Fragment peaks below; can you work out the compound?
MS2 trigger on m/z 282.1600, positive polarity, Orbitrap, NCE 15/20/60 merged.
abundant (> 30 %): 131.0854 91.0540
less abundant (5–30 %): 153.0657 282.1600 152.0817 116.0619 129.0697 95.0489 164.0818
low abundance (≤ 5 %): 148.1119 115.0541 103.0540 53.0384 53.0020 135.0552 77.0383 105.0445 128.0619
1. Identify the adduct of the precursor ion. [M+H]+
2. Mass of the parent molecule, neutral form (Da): 281.1528
3. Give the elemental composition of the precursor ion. C17H20N3O+
4. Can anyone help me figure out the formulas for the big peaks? 164.0818 C8H10N3O+; 152.0817 C7H10N3O+; 148.1119 C10H14N+; 131.0854 C10H11+; 129.0697 C10H9+; 116.0619 C9H8+; 91.0540 C7H7+
5. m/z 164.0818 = C8H10N3O+
6. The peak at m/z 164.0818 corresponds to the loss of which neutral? C9H10
7. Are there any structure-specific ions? 91.0540 = benzyl/tropylium
8. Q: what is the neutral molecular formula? C17H19N3O
9. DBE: 10
10. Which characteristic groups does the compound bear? amide, benzene ring, pyrazole
11. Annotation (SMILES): c1ccccc1C(NC(=O)c1cc(C2CC2)[nH]n1)C1CC1
